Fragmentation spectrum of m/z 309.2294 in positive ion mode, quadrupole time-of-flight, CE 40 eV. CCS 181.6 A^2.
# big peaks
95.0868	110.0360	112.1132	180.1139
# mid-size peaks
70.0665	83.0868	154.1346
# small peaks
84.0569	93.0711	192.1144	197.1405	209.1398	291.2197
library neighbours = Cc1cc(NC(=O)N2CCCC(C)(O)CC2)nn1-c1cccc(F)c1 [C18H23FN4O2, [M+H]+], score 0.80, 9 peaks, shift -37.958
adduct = [M+H]+
formula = C16H28N4O2
precursor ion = C16H29N4O2+
fragments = 180.1139 C9H14N3O+, 112.1132 C7H14N+, 110.0360 C4H4N3O+
smiles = N1(C(=O)Nc2ccn(CCC(C)C)n2)CCCC(C)(O)CC1
